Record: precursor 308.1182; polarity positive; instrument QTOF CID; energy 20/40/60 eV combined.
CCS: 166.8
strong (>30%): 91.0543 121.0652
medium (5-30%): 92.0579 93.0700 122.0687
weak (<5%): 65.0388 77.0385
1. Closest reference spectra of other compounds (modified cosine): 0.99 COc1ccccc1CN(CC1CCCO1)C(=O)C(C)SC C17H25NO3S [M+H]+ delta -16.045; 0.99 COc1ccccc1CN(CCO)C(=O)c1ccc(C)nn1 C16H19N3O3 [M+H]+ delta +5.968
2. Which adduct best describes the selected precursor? [M+H]+
3. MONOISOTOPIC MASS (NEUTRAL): 307.1103
4. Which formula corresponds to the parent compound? C13H17N5O2S
5. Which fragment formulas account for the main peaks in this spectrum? 121.0652 C8H9O+; 93.0700 C7H9+; 91.0543 C7H7+
6. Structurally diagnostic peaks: 91.0543 = benzyl/tropylium; 77.0385 = phenyl
7. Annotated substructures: amide; methoxy; thioether; benzene ring
8. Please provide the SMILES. COc1ccccc1CN(C)C(=O)CSc1nnnn1C
